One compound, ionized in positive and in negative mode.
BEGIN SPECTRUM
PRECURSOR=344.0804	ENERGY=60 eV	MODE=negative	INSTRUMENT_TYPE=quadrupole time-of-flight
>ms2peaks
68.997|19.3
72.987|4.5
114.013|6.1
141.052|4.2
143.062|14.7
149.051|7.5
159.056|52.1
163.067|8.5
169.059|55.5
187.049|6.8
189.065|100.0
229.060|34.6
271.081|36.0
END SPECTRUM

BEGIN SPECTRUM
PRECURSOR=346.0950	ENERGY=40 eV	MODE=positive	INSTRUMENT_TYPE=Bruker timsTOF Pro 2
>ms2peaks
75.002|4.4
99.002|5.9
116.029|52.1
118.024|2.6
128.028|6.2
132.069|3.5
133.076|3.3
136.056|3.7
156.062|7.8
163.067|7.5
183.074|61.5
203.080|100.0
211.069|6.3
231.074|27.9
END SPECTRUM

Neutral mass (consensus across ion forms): 345.0877 from 344.0804 as [M-H]-, 345.0877 from 346.0950 as [M+H]+
Q: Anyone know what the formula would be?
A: C13H14F3N5OS
Q: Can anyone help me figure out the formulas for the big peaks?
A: from the [M+H]+ precursor, 231.074 C10H10F3N2O+; 203.080 C9H10F3N2+; 156.062 C8H8F2N+; 133.076 C8H9N2+
Q: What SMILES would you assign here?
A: N(C(=O)Cn1nc(C(F)(F)F)c2c1CCCC2)c1nnc(C)s1
